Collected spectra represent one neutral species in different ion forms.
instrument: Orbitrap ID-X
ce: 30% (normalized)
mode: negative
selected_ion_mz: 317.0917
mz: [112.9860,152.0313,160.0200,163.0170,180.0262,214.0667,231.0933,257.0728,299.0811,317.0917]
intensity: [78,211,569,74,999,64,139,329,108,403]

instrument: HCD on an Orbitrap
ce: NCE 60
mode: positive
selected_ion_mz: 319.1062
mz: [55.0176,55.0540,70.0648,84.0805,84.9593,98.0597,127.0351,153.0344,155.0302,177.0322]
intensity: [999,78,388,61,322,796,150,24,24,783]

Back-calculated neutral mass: 318.0990 from 317.0917 as [M-H]-; 318.0989 from 319.1062 as [M+H]+.
Question: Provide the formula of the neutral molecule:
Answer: C14H14F4N2O2
Question: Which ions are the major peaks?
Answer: from the [M+H]+ precursor, 177.0322 C8H5F4+, 127.0351 C7H5F2+, 98.0597 C5H8NO+, 70.0648 C4H8N+, 55.0176 C3H3O+
Question: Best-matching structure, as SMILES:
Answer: O=C1CCCC(C(=O)NCc2ccc(F)cc2C(F)(F)F)N1
